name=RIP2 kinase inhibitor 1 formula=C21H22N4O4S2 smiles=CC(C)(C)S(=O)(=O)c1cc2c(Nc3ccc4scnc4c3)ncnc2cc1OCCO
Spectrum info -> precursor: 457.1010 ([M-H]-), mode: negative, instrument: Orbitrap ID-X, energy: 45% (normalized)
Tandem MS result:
m/e, relative abundance, assignment
277.0543, 25, 
291.0335, 28, C15H7N4OS-
292.0414, 15, 
293.0492, 100, C15H9N4OS-
305.0490, 57, C16H9N4OS-
319.0645, 6, C17H11N4OS-
335.0590, 2, 
457.0999, 6, C21H21N4O4S2-
